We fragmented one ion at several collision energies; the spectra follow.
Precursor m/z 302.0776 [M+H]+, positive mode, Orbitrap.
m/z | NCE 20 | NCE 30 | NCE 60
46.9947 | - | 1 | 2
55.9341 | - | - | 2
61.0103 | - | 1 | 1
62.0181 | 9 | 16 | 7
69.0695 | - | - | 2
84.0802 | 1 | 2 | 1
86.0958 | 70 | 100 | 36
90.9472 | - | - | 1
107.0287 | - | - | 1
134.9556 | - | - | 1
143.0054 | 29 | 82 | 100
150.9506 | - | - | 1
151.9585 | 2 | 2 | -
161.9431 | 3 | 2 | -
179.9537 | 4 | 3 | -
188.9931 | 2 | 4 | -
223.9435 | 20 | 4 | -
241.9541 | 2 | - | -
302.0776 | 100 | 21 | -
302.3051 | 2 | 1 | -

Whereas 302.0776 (C14H18ClFNOS+) is the most intense fragment under gentle conditions, 143.0054 (C7H5ClF+) prevails under harsh ones.
{"fragments": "143.0054 C7H5ClF+; 86.0958 C5H12N+; 62.0181 C2H6S+", "formula": "C14H17ClFNOS", "smiles": "O=C(CSCc1c(F)cccc1Cl)N1CCCCC1"}
